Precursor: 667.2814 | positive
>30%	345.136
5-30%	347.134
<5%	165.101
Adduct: [2M+Na]+
Neutral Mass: 322.1463
Formula: C15H22N4O2S
Groups: amide; urea; thioether; pyridine; piperidine
Name: 3-acetamido-N-[6-(ethylsulfanyl)pyridin-3-yl]piperidine-1-carboxamide
Smiles: CCSc1ccc(NC(=O)N2CCCC(NC(C)=O)C2)cn1
Instrument: Bruker timsTOF Pro 2
Collision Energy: 40 eV
Ccs: 247.2
